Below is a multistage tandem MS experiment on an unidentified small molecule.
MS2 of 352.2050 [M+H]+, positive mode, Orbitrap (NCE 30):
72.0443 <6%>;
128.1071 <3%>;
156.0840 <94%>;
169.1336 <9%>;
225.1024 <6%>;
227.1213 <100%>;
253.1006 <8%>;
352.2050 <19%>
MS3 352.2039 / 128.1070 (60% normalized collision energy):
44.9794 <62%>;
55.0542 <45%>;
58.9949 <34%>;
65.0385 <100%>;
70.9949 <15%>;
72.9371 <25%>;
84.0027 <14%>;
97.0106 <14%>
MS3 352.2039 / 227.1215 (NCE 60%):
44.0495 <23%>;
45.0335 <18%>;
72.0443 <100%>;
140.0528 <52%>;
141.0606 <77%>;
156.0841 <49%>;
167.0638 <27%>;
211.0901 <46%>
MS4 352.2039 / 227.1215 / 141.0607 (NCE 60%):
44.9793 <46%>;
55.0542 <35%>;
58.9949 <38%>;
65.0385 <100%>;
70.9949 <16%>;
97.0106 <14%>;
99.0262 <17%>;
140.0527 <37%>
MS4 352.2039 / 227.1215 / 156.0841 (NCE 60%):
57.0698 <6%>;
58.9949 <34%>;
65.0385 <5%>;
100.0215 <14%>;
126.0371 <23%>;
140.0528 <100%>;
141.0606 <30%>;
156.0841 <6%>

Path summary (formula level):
C18H30N3O2S+, minus C11H16N2OS gives C7H14NO+
C18H30N3O2S+, minus C7H11NO gives C11H19N2OS+, minus C4H8NO gives C7H11NS+
C18H30N3O2S+, minus C7H11NO gives C11H19N2OS+, minus C3H5NO gives C8H14NS+
- Which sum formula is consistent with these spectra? C18H29N3O2S
- SMILES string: CC(C)(C)c1csc(C2CN(C(=O)NC3CCCCC3)CCO2)n1
